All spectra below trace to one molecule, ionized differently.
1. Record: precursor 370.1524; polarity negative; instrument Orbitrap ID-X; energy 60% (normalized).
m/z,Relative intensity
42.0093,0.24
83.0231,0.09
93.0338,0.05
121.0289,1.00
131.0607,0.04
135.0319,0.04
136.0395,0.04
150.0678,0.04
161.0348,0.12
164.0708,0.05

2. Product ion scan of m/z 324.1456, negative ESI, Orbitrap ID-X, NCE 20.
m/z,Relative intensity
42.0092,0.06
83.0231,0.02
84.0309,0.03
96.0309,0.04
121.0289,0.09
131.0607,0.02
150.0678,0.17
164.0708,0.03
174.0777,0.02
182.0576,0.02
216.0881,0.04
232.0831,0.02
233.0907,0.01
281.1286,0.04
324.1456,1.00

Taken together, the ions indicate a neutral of 325.1542 from 370.1524 as [M+HCOO]-; 325.1529 from 324.1456 as [M-H]-.
FORMULA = C17H19N5O2
FRAGMENTS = from the [M-H]- precursor, 216.0881 C10H10N5O-; 96.0309 C2H2N5-; 84.0309 CH2N5-
NAME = N-[2-(benzyloxy)-3-ethoxybenzyl]-1H-tetrazol-5-amine
SMILES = CCOc1cccc(CNc2nn[nH]n2)c1OCc1ccccc1
